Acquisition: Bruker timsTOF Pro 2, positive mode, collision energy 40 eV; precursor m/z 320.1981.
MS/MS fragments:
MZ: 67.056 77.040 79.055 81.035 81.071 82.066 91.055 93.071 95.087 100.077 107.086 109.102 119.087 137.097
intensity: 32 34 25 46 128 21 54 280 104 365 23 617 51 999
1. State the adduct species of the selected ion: [M+H]+
2. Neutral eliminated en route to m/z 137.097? C8H13N3O2
3. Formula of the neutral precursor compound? C17H25N3O3
4. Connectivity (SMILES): Cc1noc(C2C(C)OCCN2C(=O)C=C2CCC(C)CC2)n1
